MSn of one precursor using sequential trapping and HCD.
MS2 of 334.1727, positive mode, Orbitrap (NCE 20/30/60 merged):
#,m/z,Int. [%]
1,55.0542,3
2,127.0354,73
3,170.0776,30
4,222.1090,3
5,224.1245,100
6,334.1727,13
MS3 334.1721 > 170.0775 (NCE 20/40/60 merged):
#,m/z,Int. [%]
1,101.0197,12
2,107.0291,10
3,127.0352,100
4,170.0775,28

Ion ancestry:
C18H22F2N3O+ -(C9H12N2O)-> C9H10F2N+
Q: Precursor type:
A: [M+H]+
Q: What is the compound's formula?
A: C18H21F2N3O
Q: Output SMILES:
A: c1(F)cc(F)cc(CN2CCCC(COc3ncc(C)cn3)C2)c1
